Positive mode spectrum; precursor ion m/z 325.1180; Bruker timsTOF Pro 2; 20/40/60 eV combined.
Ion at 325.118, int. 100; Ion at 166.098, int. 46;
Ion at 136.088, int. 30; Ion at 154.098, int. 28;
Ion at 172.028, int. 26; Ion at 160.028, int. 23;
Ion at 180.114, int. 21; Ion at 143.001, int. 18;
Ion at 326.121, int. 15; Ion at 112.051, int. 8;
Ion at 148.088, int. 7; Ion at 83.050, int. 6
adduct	[M+H]+
neutral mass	324.1102
formula	C13H17ClN6O2
fragments	172.028 C6H7ClN3O+; 166.098 C8H12N3O+; 160.028 C5H7ClN3O+; 154.098 C7H12N3O+; 136.088 C7H10N3+
smiles	O(C)c1ncc(Cl)c(NCC2CCOC2c2nnc(C)[nH]2)n1
name	5-chloro-2-methoxy-N-{[(2S,3S)-2-(5-methyl-4H-1,2,4-triazol-3-yl)oxolan-3-yl]methyl}pyrimidin-4-amine
